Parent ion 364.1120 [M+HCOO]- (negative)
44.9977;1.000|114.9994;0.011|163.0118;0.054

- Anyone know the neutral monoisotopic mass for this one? 319.1144
- Assigned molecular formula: C13H16F3N3O3
- Present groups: amide, trifluoromethyl
- SMILES: C(F)(F)(F)c1ccc(=O)n(CCNC(=O)C2CCOCC2)n1
- Instrument: Orbitrap ID-X
- Collision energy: NCE 60%
